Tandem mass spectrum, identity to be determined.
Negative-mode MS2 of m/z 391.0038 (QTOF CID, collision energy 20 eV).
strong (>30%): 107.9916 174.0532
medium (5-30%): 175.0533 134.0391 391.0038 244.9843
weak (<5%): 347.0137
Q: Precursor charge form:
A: [M+HCOO]-
Q: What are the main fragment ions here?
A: 174.0532 C8H7F3N-, 107.9916 C5H2NS-
Q: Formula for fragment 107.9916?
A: C5H2NS-
Q: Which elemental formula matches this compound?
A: C13H9F3N2O2S2
Q: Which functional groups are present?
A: aniline nitrogen, nitrile, sulfonamide, benzene ring, thiophene, aryl fluoride
Q: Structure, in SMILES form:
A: N#Cc1ccc(S(=O)(=O)N(CC(F)F)c2ccc(F)cc2)s1
